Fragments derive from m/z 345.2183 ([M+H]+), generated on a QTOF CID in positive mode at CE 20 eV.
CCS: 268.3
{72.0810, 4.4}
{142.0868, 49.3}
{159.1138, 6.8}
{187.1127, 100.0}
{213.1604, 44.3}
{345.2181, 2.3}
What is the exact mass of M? 344.2100. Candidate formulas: C20H28N2O3 (+3.0 ppm), C14H30F2N2O5 (-3.6 ppm), C16H32F3O2P (+5.3 ppm), C15H29ClN6O (+5.5 ppm); 26 CHNOPSFCl formulas within 10 ppm. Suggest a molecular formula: C20H28N2O3. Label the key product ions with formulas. 213.1604 C11H21N2O2+, 187.1127 C13H15O+, 159.1138 C7H15N2O2+, 142.0868 C7H12NO2+, 72.0810 C4H10N+. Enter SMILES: Cc1c(C(NC(=O)N2CC(C)C(CO)C2)C(C)C)oc2ccccc12.
